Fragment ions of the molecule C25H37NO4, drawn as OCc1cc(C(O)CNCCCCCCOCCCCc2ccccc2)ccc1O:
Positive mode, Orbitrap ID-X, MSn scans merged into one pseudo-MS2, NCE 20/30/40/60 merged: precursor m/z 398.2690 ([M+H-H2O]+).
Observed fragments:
DOMINANT [30-100%]: 221.0589,91.0543,78.0465. INTERMEDIATE [5-30%]: 250.0857,232.1700,115.0543,107.0492,95.0492,65.0386. MINOR [0-5%]: 142.0653,106.0414,89.0387.
